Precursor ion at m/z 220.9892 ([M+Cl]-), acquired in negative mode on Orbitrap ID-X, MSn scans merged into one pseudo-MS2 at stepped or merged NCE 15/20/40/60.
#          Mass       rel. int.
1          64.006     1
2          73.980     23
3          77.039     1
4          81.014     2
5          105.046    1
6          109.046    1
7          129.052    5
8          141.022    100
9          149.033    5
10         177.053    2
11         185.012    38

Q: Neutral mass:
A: 186.0196
Q: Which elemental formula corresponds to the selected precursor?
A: C7H7Cl2N2O2-
Q: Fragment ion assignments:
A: 185.012 C7H6ClN2O2-, 141.022 C6H6ClN2-
Q: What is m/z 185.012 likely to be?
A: C7H6ClN2O2-
Q: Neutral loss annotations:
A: ClH (hydrogen chloride) to 185.012
Q: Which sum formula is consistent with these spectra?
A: C7H7ClN2O2
Q: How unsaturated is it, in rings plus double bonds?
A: 5
Q: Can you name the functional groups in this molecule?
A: carboxylic acid, pyrazole, aryl chloride
Q: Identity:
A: 4-chloro-3-cyclopropyl-1H-pyrazole-5-carboxylic acid
Q: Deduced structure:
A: c1(Cl)c(C(=O)O)n[nH]c1C1CC1
